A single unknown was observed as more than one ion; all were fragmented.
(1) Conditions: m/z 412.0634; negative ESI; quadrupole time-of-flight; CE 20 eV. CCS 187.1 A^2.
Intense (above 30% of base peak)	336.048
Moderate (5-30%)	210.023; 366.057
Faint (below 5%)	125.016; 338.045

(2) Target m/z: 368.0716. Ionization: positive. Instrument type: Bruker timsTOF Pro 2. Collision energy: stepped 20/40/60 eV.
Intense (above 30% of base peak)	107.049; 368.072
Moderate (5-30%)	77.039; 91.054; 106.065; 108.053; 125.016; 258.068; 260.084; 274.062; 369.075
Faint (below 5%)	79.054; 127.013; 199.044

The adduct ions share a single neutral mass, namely 367.0652 from 412.0634 as [M+HCOO]-; 367.0643 from 368.0716 as [M+H]+.
Formula	C17H18ClNO4S
Fragments	from the [M+H]+ precursor, 258.068 C15H13ClNO+, 125.016 C7H6Cl+, 106.065 C7H8N+, 91.054 C7H7+, 77.039 C6H5+
Smiles	O=C(Cc1ccccc1Cl)NCc1ccc(S(=O)(=O)CCO)cc1
Name	2-(2-chlorophenyl)-N-{[4-(2-hydroxyethanesulfonyl)phenyl]methyl}acetamide
